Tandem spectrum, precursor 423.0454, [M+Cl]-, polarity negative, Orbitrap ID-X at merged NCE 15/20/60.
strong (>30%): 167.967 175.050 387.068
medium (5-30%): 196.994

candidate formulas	C18H17ClN4O2S (-0.2 ppm), C16H10F6N4O (+0.3 ppm), C9H19ClFN8O2PS (-0.5 ppm), C13H12ClF3N8O (-3.8 ppm); 103 CHNOPSFCl formulas within 5 ppm
formula	C18H17ClN4O2S
precursor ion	C18H17Cl2N4O2S-
groups	amide; benzene ring; thiazole; aryl chloride
smiles	c1(NC(C)=O)ccc(NC(=O)CN(C)c2nc3c(Cl)cccc3s2)cc1
